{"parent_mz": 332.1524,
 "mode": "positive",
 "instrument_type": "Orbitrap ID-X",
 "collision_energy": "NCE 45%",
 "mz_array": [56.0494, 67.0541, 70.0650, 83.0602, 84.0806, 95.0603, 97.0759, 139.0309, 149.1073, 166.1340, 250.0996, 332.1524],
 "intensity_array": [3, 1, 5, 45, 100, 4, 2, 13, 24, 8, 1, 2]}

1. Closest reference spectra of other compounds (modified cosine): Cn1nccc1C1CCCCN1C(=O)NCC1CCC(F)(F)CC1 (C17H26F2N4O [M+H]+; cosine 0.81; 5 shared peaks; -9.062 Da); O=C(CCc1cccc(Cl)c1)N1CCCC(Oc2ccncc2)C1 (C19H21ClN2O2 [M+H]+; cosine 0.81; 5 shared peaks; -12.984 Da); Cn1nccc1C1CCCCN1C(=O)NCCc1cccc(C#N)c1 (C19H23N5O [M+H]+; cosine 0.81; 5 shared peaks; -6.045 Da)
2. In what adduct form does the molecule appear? [M+H]+
3. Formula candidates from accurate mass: C18H22ClN3O (0.0 ppm), C14H23FN3O3P (-3.0 ppm), C16H21N5OS (-4.7 ppm); 20 CHNOPSFCl formulas within 5 ppm
4. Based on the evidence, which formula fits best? C18H22ClN3O
5. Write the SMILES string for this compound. Cn1nccc1C1CCCCN1C(=O)CCc1cccc(Cl)c1
